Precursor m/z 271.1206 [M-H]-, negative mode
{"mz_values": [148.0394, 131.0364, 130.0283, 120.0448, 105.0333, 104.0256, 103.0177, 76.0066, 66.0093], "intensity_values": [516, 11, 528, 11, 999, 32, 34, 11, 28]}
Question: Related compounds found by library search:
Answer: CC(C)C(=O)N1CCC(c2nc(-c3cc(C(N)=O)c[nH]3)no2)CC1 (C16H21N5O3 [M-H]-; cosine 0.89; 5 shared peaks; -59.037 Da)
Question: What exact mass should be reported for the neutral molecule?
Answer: 272.1273
Question: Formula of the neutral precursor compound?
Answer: C14H16N4O2
Question: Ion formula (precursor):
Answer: C14H15N4O2-
Question: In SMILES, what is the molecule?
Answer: NC(=O)c1c[nH]c(-c2noc(C3CC4CCC3C4)n2)c1
Question: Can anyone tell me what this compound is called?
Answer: 5-(5-{bicyclo[2.2.1]heptan-2-yl}-1,2,4-oxadiazol-3-yl)-1H-pyrrole-3-carboxamide
Question: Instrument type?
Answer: Bruker timsTOF Pro 2
Question: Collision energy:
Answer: 60 eV
Question: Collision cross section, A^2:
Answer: 170.2
